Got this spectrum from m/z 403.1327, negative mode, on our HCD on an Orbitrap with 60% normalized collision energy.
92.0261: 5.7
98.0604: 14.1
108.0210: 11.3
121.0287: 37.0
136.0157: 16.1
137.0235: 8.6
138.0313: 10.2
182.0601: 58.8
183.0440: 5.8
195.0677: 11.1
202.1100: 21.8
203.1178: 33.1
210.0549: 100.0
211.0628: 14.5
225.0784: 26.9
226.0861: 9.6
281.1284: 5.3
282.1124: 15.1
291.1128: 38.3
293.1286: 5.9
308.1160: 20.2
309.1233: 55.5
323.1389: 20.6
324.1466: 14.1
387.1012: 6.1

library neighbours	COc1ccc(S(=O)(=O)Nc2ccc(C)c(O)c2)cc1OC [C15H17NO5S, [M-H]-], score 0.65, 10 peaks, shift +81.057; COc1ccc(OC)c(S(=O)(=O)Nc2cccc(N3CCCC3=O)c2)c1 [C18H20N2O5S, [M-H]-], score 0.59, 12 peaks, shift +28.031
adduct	[M-H]-
formula	C20H24N2O5S
rdbe	10
smiles	COc1ccc(S(=O)(=O)Nc2ccc(C)c(N3CCCCC3=O)c2)c(OC)c1
